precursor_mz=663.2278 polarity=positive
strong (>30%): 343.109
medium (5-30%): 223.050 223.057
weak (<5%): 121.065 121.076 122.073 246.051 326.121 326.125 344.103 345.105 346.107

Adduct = [2M+Na]+
Formula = C16H20N2O3S
Fragments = 343.109 C16H20N2NaO3S+
Name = 7a-methyl-5-oxo-N-(4,5,6,7-tetrahydro-1-benzofuran-4-yl)-hexahydropyrrolo[2,1-b][1,3]thiazole-3-carboxamide
Smiles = c1cc2c(o1)CCCC2NC(=O)C1CSC2(C)CCC(=O)N12
Instrument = Bruker timsTOF Pro 2
Collision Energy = 60 eV
Ccs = 256.2
